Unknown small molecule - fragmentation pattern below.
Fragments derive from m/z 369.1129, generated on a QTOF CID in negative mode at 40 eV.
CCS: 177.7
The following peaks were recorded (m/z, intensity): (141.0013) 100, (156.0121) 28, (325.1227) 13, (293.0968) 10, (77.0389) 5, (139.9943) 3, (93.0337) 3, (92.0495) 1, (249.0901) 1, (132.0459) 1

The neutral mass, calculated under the [M-H]- assumption, is 369.1129 + 1.0073 = 370.1202 Da.
121 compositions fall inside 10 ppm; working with C16H22N2O6S (+0.9 ppm; RDBE 7).
Breaking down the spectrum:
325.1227 C15H21N2O4S-, loss of carbon dioxide (CO2)
293.0968 C14H17N2O3S-, loss of C2H4O3
156.0121 C6H6NO2S-, loss of C10H15NO4
141.0013 C6H5O2S-, loss of C10H16N2O4
139.9943 C6H4O2S-, loss of C10H17N2O4
77.0389 C6H5-, loss of C10H16N2O6S
Annotation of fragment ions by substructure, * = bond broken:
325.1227 *c1ccc(S(=O)(=O)NCC(=O)N2CCCC(COC)C2)cc1
293.0968 *CC1CCCN(C(=O)CNS(=O)(=O)c2ccc(*)cc2)C1
156.0121 *NS(=O)(=O)c1ccc(*)cc1
141.0013 *c1ccc(S(*)(=O)=O)cc1
What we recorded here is 4-({2-[3-(methoxymethyl)piperidin-1-yl]-2-oxoethyl}sulfamoyl)benzoic acid, with formula C16H22N2O6S and SMILES COCC1CCCN(C(=O)CNS(=O)(=O)c2ccc(C(=O)O)cc2)C1.
